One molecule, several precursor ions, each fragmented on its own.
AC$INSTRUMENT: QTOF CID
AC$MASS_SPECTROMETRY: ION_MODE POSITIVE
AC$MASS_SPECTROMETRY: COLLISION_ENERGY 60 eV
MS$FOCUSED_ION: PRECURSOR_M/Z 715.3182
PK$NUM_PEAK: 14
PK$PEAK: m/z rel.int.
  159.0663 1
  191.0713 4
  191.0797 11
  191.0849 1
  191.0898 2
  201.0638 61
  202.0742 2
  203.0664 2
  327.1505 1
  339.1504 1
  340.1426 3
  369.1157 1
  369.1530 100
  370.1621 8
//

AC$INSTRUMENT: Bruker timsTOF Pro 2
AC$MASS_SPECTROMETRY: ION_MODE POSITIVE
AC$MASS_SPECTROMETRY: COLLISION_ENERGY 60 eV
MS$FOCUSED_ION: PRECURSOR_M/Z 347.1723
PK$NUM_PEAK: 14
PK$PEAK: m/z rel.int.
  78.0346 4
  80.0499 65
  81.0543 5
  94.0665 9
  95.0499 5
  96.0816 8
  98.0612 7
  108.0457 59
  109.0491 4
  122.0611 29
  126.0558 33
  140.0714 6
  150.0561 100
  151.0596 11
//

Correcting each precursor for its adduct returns 346.1645 from 715.3182 as [2M+Na]+; 346.1650 from 347.1723 as [M+H]+.
Q: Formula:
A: C17H22N4O4
Q: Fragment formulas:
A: from the [M+H]+ precursor, 150.0561 C8H8NO2+, 126.0558 C6H8NO2+, 122.0611 C7H8NO+, 108.0457 C6H6NO+, 80.0499 C5H6N+
Q: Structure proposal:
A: CNC(=O)C1CC(=O)N(C2CN(C(=O)c3nc(C4CC4)oc3C)C2)C1
